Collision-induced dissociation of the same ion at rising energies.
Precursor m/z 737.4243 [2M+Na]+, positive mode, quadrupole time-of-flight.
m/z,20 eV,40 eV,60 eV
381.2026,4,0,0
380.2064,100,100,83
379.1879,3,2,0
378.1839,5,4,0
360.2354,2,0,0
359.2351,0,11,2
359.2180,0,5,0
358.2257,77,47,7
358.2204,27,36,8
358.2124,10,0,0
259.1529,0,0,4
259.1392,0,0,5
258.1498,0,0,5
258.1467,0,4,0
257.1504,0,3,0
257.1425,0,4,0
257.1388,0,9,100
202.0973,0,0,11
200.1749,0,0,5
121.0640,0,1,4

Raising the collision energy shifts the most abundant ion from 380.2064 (C19H27N5NaO2+) to 257.1388 (C14H17N4O+).
1. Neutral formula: C19H27N5O2
2. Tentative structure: CCN(CC)C(=O)CN1CCN(C(=O)c2n[nH]c3ccc(C)cc23)CC1
